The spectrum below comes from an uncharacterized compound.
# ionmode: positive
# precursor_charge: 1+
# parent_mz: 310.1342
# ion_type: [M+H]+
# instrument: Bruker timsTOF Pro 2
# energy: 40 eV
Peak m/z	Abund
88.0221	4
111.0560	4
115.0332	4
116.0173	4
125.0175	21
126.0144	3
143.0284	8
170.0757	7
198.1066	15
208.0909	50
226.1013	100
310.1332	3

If [M+H]+ is correct, the neutral compound is 310.1342 - 1.0073 = 309.1269 Da.
Exam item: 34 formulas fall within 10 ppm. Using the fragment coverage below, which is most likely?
C13H19N5O2S +3.2 ppm, 100%
C12H21ClFN3O3 +4.5 ppm, 93%
C11H21FN3O4P +5.0 ppm, 89%
C16H21FNO2P -8.0 ppm, 87%
C8H17F2N9S -8.6 ppm, 91%
m/z 126.0144 fits C13H19N5O2S (as C4H4N3S+) and rules out C12H21ClFN3O3.
C13H19N5O2S was retained as the molecular formula: +3.2 ppm, RDBE 7, best fragment agreement.
Top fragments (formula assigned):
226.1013 C10H16N3OS+, loss of C3H4N2O
208.0909 C10H14N3S+, loss of C3H6N2O2
198.1066 C9H16N3S+, loss of C4H4N2O2
170.0757 C7H12N3S+, loss of C6H8N2O2
125.0175 C5H5N2S+, loss of C8H15N3O2
Proposed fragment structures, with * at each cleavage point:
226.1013 *C1CC(O)CN1c1nc(C(C)(C)C)ns1
208.0909 *C1CC(*)N(c2nc(C(C)(C)C)ns2)C1
170.0757 *CN(*)c1nc(C(C)(C)C)ns1
Solution: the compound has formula C13H19N5O2S and SMILES Cc1noc(C2CC(O)CN2c2nc(C(C)(C)C)ns2)n1.
